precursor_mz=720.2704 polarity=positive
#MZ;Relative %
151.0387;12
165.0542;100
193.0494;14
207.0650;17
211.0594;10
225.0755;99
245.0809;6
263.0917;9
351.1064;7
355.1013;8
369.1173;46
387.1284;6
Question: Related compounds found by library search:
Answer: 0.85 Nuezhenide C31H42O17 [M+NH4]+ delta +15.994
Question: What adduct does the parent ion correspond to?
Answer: [M+NH4]+
Question: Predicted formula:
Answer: C31H42O18
Question: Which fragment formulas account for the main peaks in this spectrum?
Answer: 369.1173 C17H21O9+; 225.0755 C11H13O5+; 207.0650 C11H11O4+; 193.0494 C10H9O4+; 165.0542 C9H9O3+
Question: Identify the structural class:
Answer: Lipids and lipid-like molecules > Saccharolipids
Question: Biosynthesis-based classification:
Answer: Terpenoids; Monoterpenoids
Question: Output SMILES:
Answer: CC=C1C(OC2OC(CO)C(O)C(O)C2O)OC=C(C(=O)OC)C1CC(=O)OCC1OC(OCCc2ccc(O)c(O)c2)C(O)C(O)C1O
Question: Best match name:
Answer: Neonuezhenide
Question: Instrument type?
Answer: Orbitrap ID-X
Question: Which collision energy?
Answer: 20% (normalized)
